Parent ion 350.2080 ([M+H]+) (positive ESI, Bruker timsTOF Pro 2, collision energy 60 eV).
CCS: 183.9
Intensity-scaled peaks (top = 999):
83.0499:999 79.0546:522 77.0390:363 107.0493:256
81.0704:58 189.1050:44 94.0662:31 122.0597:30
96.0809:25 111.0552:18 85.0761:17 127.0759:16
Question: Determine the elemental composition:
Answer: C18H27N3O4
Question: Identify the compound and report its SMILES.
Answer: O=C(CC1CCOCC1)NCC1CC(c2nc(C3CC3)no2)CC1O
